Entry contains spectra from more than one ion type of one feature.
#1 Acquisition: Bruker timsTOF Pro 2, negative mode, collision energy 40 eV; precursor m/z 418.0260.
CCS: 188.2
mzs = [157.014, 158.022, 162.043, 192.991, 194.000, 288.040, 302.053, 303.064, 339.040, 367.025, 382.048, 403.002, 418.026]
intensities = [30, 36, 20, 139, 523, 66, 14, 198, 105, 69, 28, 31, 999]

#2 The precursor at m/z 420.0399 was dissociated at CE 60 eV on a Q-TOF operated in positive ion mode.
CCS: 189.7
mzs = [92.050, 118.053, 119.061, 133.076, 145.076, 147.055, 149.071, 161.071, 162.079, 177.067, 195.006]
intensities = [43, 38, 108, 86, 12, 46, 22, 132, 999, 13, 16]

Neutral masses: 419.0333 from 418.0260 as [M-H]-, 419.0326 from 420.0399 as [M+H]+.
FORMULA: C16H13ClF3N3O3S
FRAGMENTS: from the [M-H]- precursor, 403.002 C15H9ClF3N3O3S-, 367.025 C15H8F3N3O3S-, 194.000 C7H4ClF3N-, 158.022 C7H3F3N-
SMILES: Cn1c(=O)n(C)c2cc(S(=O)(=O)Nc3cc(C(F)(F)F)ccc3Cl)ccc21
